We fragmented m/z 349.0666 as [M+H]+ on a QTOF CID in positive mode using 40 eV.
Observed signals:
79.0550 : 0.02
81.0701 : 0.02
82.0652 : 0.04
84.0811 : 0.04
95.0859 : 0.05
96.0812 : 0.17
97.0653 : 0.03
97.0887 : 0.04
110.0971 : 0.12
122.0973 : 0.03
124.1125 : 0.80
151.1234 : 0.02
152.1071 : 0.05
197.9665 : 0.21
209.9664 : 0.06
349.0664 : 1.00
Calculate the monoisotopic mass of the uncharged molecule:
348.0586
What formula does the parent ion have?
C15H18BrN4O+
Which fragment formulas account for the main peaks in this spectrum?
209.9664 C7H5BrN3+; 197.9665 C6H5BrN3+; 124.1125 C8H14N+; 110.0971 C7H12N+; 97.0887 C6H11N+; 96.0812 C6H10N+; 95.0859 C7H11+; 84.0811 C5H10N+
Diagnostic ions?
84.0811 = tetrahydropyridinium (piperidine type)
Which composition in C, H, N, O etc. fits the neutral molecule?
C15H17BrN4O
Structure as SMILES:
Brc1cncc(-c2noc(C34CCCN(CCC3)C4)n2)c1
